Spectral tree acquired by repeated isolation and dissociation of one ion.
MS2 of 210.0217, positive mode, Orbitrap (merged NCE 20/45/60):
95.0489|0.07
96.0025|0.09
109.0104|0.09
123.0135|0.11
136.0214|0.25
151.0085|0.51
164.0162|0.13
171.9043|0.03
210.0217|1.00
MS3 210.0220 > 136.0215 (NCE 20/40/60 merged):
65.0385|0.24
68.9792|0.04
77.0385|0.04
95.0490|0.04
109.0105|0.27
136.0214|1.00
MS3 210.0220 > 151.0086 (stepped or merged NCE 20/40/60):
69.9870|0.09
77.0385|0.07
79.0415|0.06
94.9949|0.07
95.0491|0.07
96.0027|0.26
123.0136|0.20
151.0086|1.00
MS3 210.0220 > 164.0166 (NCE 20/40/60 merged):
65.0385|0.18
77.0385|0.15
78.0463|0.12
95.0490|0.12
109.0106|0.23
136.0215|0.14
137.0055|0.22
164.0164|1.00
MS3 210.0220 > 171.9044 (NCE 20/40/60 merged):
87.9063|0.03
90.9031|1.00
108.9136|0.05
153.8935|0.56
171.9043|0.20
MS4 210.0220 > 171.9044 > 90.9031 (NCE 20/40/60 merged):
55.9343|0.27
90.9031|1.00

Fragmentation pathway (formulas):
C9H8NO3S+ -(C2H2O3)-> C7H6NS+
C9H8NO3S+ -(C2H3O2)-> C7H5NOS+
C9H8NO3S+ -(CH2O2)-> C8H6NOS+
{"adduct": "[M+H]+", "formula": "C9H7NO3S", "smiles": "O=C(O)Cn1sc(=O)c2ccccc21"}
